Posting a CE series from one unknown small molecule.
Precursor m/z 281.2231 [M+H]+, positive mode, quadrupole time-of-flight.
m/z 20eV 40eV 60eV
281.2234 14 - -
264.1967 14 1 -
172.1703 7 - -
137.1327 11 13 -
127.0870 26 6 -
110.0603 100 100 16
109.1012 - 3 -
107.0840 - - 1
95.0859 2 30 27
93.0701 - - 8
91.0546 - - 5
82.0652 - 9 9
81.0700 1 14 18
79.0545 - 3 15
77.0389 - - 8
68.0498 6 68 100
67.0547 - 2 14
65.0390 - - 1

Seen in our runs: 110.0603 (C6H8NO+) tops the low-energy scan, 68.0498 (C4H6N+) tops the high-energy scan.
FRAGMENTS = 264.1967 C16H26NO2+; 137.1327 C10H17+; 127.0870 C6H11N2O+; 110.0603 C6H8NO+; 95.0859 C7H11+; 81.0700 C6H9+; 79.0545 C6H7+; 68.0498 C4H6N+
FORMULA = C16H28N2O2
SMILES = Cc1noc(C)c1CNC1(CO)CC(C)CC(C)(C)C1
